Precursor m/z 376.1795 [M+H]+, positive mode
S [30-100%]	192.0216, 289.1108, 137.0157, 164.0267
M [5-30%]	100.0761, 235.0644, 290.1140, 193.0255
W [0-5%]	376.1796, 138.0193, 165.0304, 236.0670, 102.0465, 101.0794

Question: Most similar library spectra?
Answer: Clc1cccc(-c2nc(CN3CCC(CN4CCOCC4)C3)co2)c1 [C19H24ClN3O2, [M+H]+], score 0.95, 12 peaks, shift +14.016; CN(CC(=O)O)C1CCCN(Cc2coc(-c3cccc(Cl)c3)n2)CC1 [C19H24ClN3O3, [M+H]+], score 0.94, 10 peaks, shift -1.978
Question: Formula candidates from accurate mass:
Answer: C12H28Cl2FN7O (+1.5 ppm), C20H26ClN3O2 (+2.3 ppm), C13H29NO11 (-4.9 ppm), C15H28F3NO4S (+8.3 ppm); 73 CHNOPSFCl formulas within 10 ppm
Question: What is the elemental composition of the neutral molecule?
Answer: C20H26ClN3O2
Question: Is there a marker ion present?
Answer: 100.0761 = methylene-morpholinium
Question: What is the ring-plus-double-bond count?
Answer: 9
Question: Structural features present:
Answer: tertiary amine; benzene ring; piperidine; morpholine; aryl chloride
Question: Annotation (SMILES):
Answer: Clc1cccc(-c2nc(CN3CCCC(CN4CCOCC4)C3)co2)c1
Question: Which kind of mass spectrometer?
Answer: Bruker timsTOF Pro 2
Question: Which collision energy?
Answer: 40 eV
Question: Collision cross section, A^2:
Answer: 185.2
